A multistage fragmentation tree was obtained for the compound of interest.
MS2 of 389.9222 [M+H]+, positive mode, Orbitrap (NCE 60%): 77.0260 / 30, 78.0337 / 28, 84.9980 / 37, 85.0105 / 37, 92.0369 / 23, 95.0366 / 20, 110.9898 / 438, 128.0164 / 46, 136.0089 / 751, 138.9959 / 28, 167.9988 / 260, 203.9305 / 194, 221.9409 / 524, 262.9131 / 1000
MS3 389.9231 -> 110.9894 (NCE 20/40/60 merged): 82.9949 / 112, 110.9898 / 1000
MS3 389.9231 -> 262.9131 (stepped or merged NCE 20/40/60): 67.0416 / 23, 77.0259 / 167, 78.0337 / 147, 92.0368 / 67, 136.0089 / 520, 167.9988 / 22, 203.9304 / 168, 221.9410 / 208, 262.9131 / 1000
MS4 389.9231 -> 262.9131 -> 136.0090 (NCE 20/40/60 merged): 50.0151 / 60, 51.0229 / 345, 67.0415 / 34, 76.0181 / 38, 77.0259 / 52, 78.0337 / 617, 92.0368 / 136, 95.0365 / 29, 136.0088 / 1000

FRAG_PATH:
C11H9IN3OS2+ -(C6H6IN3S)-> C5H3OS+
C11H9IN3OS2+ -(C5H5NOS)-> C6H4IN2S+ -(I)-> C6H4N2S+
Formula	C11H8IN3OS2
Name	N-[(5-iodopyridin-2-yl)carbamothioyl]thiophene-2-carboxamide
Smiles	O=C(NC(=S)Nc1ccc(I)cn1)c1cccs1
